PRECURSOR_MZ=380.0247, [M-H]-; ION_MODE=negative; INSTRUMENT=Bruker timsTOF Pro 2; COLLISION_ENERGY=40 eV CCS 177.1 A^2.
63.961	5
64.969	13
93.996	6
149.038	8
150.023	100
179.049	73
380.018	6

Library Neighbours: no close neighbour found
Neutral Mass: 381.0317
Candidate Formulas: C11H9FN9O2PS (-0.5 ppm), C13H17Cl2N3O4S (+0.8 ppm), C10H10F6N3O4P (+1.7 ppm), C21H8N3O3P (+4.3 ppm), C16H9F2NO8 (+6.2 ppm); 174 CHNOPSFCl formulas within 10 ppm
Formula: C13H17Cl2N3O4S
Precursor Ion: C13H16Cl2N3O4S-
Smiles: CN(CC(=O)Nc1c(Cl)cccc1Cl)S(=O)(=O)N1CCOCC1
